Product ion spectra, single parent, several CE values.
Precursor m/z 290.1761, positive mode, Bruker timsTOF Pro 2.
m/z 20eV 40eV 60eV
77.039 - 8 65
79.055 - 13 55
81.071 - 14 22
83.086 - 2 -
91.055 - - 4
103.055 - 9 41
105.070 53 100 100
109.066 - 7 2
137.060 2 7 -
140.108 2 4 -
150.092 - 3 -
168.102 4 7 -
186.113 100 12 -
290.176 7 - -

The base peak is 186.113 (C9H16NO3+) when the collision energy is low and 105.070 (C8H9+) when it is high.
Determine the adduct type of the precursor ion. [M+H]+. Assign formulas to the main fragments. 186.113 C9H16NO3+, 105.070 C8H9+, 103.055 C8H7+, 81.071 C6H9+, 79.055 C6H7+, 77.039 C6H5+. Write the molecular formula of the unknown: C17H23NO3. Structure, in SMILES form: CC(c1ccccc1)N(C)C(=O)C1CCC(C(=O)O)CC1.
